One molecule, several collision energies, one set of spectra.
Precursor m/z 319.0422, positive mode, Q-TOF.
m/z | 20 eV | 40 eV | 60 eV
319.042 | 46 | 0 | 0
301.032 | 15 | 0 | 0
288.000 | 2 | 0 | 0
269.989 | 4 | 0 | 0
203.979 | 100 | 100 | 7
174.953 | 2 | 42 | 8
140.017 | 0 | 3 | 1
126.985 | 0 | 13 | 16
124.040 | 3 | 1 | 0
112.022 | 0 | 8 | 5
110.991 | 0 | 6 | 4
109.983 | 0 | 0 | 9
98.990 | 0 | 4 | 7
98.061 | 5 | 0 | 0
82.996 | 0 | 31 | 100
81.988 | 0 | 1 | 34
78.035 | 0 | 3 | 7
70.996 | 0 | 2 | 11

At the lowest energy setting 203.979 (C6H6NO3S2+) is the base peak; at the highest, 82.996 (C4H3S+) is.
{"adduct": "[M+H]+", "formula": "C11H14N2O5S2", "smiles": "CNS(=O)(=O)c1csc(C(=O)N2CCC(C(=O)O)C2)c1"}
